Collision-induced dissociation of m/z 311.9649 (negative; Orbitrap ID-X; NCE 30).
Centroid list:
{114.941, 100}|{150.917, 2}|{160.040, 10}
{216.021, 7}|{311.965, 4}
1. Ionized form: [M-H]-
2. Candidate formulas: C7H9ClF4NO2PS (+1.8 ppm), C13H9Cl2NO2S (-3.0 ppm), C8H6ClF2N3O4S (-4.4 ppm), C11H8Cl2F3NS (+4.8 ppm); 31 CHNOPSFCl formulas within 5 ppm
3. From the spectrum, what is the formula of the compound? C13H9Cl2NO2S
4. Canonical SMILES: c1(NC(=O)c2cc(Cl)sc2Cl)ccc(C(C)=O)cc1
